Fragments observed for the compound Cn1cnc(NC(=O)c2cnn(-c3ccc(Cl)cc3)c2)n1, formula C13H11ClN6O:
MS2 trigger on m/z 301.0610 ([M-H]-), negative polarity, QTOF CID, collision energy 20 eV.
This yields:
121.051=25
126.011=65
150.011=101
177.023=1000 (C9H6ClN2-)
274.050=75
301.063=442 (C13H10ClN6O-)
CCS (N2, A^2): 179.6
